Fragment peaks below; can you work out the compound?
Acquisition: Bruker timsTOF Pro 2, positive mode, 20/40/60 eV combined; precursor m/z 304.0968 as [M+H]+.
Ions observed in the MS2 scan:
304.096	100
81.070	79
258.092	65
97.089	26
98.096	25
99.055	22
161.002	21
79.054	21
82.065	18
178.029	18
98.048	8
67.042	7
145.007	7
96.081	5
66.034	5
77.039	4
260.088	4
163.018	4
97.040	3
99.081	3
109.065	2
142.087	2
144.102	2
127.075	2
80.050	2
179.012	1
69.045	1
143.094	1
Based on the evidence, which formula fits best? C11H17N3O5S. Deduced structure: Cc1onc(N)c1S(=O)(=O)N1C(C(=O)O)CCC1(C)C.
